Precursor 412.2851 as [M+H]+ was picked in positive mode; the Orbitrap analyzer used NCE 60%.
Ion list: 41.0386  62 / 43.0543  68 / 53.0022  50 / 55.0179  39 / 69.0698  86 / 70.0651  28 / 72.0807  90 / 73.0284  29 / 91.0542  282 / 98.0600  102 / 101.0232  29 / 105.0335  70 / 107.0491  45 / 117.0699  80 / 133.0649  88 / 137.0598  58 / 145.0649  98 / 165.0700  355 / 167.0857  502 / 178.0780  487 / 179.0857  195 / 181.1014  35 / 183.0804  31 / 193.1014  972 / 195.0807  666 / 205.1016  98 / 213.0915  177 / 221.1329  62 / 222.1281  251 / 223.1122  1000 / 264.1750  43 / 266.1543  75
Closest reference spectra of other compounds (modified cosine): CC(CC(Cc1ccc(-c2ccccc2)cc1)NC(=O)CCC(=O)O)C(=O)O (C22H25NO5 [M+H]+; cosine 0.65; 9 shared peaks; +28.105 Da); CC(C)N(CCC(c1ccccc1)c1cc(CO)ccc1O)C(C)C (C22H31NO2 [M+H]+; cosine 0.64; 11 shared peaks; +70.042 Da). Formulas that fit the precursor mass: C18H39ClFN5O2 (+0.5 ppm), C26H37NO3 (+1.2 ppm), C23H38FNO4 (-1.6 ppm), C17H42N5O2PS (-4.5 ppm), C24H34FN5 (-4.9 ppm); 20 CHNOPSFCl formulas within 5 ppm. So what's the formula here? C26H37NO3. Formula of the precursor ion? C26H38NO3+. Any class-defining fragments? 91.0542 = benzyl/tropylium. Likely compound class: Benzene and substituted derivatives / Diphenylmethanes. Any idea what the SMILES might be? CC(C)C(=O)Oc1ccc(CO)cc1C(CCN(C(C)C)C(C)C)c1ccccc1. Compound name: Fesoterodine.
